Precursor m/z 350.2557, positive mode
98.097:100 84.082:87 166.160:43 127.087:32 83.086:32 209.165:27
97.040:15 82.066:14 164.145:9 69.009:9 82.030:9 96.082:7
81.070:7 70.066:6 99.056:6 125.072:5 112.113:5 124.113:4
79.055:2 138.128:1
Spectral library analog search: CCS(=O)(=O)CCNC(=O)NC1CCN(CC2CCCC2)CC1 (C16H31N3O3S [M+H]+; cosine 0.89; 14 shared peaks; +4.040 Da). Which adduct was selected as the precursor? [M+H]+. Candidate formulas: C18H31N5O2 (+1.9 ppm), C18H39NOS2 (+3.2 ppm), C17H36ClN3O2 (-3.4 ppm), C13H29F2N9 (-8.5 ppm), C16H30F3N5 (+8.9 ppm); 12 CHNOPSFCl formulas within 10 ppm. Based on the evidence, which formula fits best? C18H31N5O2. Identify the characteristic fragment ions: 84.082 = tetrahydropyridinium (piperidine type). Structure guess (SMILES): C1CCC(CN2CCC(NC(=O)N(C)Cc3nc(CC)no3)CC2)C1. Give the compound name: 1-[1-(cyclopentylmethyl)piperidin-4-yl]-3-[(3-ethyl-1,2,4-oxadiazol-5-yl)methyl]-3-methylurea. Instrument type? Bruker timsTOF Pro 2. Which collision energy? 60 eV. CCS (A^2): 186.1.
